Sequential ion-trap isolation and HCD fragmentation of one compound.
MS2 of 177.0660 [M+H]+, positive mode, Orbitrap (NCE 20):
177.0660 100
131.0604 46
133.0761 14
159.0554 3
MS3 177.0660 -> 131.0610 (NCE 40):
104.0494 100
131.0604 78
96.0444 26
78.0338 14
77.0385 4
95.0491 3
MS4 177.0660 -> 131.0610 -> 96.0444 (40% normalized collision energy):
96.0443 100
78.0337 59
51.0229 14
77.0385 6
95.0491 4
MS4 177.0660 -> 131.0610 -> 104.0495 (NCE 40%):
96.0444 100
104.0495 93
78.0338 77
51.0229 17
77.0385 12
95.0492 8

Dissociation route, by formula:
C9H9N2O2+ -(CH2O2)-> C8H7N2+ -(CHN)-> C7H6N+
Question: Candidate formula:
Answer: C9H8N2O2
Question: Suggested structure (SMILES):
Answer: O=C(O)Cc1cnn2ccccc12
